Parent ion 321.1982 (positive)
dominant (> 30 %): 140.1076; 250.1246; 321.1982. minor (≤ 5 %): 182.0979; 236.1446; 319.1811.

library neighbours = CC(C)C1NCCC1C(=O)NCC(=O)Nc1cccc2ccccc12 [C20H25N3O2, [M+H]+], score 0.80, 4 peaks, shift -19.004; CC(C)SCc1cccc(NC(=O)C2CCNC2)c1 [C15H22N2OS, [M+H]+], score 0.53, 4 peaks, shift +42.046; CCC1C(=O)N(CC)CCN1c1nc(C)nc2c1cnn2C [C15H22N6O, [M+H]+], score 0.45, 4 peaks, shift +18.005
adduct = [M+H]+
formula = C18H25FN2O2
fragments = 250.1246 C14H17FNO2+, 140.1076 C8H14NO+
smiles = CC(C)C1NCCC1C(=O)N1CCC(Oc2cccc(F)c2)C1
instrument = Bruker timsTOF Pro 2
collision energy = 20 eV
ccs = 181.3
